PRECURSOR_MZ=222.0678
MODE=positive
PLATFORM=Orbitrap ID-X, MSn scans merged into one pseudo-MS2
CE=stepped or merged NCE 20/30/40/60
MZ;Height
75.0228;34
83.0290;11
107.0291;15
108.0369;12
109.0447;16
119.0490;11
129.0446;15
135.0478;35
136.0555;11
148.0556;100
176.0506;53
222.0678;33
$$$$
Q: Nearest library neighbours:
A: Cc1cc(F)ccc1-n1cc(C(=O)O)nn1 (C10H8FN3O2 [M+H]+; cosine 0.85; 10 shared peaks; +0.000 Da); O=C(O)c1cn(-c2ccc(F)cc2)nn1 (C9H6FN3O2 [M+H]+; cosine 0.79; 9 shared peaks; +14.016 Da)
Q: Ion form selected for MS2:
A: [M+H]+
Q: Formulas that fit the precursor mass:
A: C11H12NO2P (-0.2 ppm), C12H12ClNO (-1.0 ppm), C10H8FN3O2 (+2.1 ppm); 6 CHNOPSFCl formulas within 5 ppm
Q: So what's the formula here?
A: C10H8FN3O2
Q: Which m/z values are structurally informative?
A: 109.0447 = fluorobenzyl
Q: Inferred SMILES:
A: n1(-c2cc(C)cc(F)c2)cc(C(=O)O)nn1
